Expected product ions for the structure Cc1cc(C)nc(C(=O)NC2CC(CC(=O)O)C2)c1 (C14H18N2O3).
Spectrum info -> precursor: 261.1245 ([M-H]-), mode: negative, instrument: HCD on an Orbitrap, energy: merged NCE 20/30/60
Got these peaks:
41.998	315	CNO-
149.071	305	C8H9N2O-
175.087	367	C10H11N2O-
217.135	85	C13H17N2O-
261.124	999	C14H17N2O3-
